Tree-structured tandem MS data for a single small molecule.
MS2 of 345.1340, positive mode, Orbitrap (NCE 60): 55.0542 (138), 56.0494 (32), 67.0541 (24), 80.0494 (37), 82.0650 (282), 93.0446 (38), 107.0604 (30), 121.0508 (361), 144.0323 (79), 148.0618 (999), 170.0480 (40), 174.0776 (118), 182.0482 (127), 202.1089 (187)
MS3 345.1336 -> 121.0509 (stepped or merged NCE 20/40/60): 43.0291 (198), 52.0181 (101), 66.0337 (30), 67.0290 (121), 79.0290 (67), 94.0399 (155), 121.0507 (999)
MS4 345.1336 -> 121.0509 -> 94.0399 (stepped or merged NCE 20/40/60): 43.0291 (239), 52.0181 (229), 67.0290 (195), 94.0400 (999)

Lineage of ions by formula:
C15H18ClN8+ -(C10H13ClN4)-> C5H5N4+ -(CHN)-> C4H4N3+
Question: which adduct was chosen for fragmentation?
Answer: [M+H]+
Question: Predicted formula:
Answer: C15H17ClN8
Question: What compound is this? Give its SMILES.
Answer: CN(c1ncc(Cl)cn1)C1CCN(c2ccc3nncn3n2)CC1
